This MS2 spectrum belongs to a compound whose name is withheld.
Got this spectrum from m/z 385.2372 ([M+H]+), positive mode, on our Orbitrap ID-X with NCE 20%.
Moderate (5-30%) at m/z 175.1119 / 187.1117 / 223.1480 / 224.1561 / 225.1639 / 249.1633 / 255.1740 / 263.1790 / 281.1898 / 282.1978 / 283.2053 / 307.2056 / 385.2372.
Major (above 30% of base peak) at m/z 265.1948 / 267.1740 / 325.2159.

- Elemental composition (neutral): C24H32O4
- What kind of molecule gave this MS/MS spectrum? Pregnane steroids
- Substructures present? ester, ketone, steroid-type tetracycle
- Substance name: Megestrol acetate
- Can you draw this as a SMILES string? CC(=O)OC1(C(C)=O)CCC2C3C=C(C)C4=CC(=O)CCC4(C)C3CCC21C
